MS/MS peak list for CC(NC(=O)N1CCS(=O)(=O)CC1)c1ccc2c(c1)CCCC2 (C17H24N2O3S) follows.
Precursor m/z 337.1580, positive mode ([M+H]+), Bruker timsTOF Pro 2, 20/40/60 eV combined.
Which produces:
<peak_mz>91.054 115.054 117.070 129.070 130.078 131.086 136.043 159.118 162.023 205.065</peak_mz>
<y>0.06 0.05 0.40 0.02 0.03 0.12 0.07 1.00 0.02 0.03</y>
<label>"C7H7+" "C9H7+" "C9H9+" "C10H9+" "C10H10+" "C10H11+" "C4H10NO2S+" "C12H15+" "C5H8NO3S+" ""</label>
CCS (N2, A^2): 186.0
